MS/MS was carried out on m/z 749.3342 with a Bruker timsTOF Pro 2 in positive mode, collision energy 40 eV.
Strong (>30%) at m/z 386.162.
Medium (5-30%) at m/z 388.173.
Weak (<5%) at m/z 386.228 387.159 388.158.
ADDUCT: [2M+Na]+
NEUTRAL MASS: 363.1714
FORMULA: C19H26ClN3O2
